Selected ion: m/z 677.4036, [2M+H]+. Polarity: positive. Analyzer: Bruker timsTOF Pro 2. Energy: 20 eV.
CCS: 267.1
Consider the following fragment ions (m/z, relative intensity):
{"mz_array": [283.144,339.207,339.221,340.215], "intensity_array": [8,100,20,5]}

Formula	C21H26N2O2
Smiles	CC(C)COc1ccc(C(=O)N2CCC(c3ccccc3)C2C)cn1
